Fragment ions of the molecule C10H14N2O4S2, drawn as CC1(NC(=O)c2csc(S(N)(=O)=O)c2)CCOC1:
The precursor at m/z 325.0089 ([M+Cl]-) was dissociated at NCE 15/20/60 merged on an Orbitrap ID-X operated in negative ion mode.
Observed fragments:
abundant (30-100%): [80.980, 289.032]
less abundant (5-30%): [77.965, 79.981, 325.009]
low abundance (0-5%): [61.970, 183.011]
